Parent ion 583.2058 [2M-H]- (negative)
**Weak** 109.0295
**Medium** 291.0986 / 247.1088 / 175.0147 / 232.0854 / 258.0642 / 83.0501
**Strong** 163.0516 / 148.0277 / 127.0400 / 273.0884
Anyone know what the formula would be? C14H16N2O5
Assign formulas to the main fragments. 291.0986 C14H15N2O5-; 273.0884 C14H13N2O4-; 247.1088 C13H15N2O3-; 175.0147 C8H3N2O3-; 163.0516 C8H7N2O2-; 148.0277 C7H4N2O2-; 127.0400 C6H7O3-; 83.0501 C5H7O-
What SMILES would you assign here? Cn1c(=O)oc2cc(NC(=O)CC(C)(C)C(=O)O)ccc21
Compound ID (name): 2,2-dimethyl-3-[(3-methyl-2-oxo-2,3-dihydro-1,3-benzoxazol-6-yl)carbamoyl]propanoic acid
MS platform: Bruker timsTOF Pro 2
Which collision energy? 60 eV
CCS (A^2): 223.2
